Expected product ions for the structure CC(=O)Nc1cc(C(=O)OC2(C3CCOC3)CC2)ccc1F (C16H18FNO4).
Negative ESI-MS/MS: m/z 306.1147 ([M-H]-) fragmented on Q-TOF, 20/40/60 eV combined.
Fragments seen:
strong (>30%): 286.1082 131.0366
medium (5-30%): 306.1145 178.0303 176.0343 132.0443
weak (<5%): 175.0271 130.0288 91.0189
